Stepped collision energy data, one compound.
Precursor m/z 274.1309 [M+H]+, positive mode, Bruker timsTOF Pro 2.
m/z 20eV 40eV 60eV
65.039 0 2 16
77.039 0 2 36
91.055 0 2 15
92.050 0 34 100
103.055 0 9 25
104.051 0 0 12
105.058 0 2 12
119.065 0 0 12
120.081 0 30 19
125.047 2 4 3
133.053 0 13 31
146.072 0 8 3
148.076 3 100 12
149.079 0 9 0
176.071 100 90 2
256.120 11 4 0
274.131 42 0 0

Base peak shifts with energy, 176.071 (C10H10NO2+) first, then 92.050 (C6H6N+) at the top of the ramp.
fragments	256.120 C13H14N5O+; 176.071 C10H10NO2+; 148.076 C9H10NO+; 120.081 C8H10N+; 105.058 C7H7N+; 104.051 C7H6N+; 92.050 C6H6N+; 77.039 C6H5+
formula	C13H15N5O2
smiles	c1cc(NC(=O)CC)cc(C(=O)Nc2ncnn2C)c1
name	N-(1-methyl-1H-1,2,4-triazol-5-yl)-3-propanamidobenzamide
